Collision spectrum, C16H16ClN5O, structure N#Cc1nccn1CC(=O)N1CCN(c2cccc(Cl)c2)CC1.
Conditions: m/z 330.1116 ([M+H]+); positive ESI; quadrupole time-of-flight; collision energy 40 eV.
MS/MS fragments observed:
106.0406	399	C5H4N3+
118.0658	200	C8H8N+
119.0728	349	C8H9N+
131.0735	227	C9H9N+
134.0352	248	C6H4N3O+
138.0109	244	C7H5ClN+
140.0264	331	C7H7ClN+
152.0265	86	C8H7ClN+
154.0421	867	C8H9ClN+
160.1005	99
166.0420	999	C9H9ClN+
178.0426	63	C10H9ClN+
194.0373	213	C10H9ClNO+
194.0607	228
195.0691	664	C10H12ClN2+
197.0842	156	C10H14ClN2+
203.0935	212	C10H11N4O+
209.0845	103	C11H14ClN2+
CCS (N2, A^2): 174.7
